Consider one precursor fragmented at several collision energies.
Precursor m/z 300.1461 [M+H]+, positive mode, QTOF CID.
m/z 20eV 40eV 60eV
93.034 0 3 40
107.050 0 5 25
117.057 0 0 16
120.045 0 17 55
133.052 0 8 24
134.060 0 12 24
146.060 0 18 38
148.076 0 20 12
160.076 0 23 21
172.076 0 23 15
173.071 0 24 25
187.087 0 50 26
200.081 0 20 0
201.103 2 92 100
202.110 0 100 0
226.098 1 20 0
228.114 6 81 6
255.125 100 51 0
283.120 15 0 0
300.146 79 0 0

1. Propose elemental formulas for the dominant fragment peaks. 283.120 C15H15N4O2+, 255.125 C14H15N4O+, 226.098 C13H12N3O+, 160.076 C10H10NO+, 148.076 C9H10NO+, 146.060 C9H8NO+, 134.060 C8H8NO+, 133.052 C6H5N4+
2. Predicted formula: C15H17N5O2
3. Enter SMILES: NC(=O)c1cncc(N2CCN(c3cccc(O)c3)CC2)n1
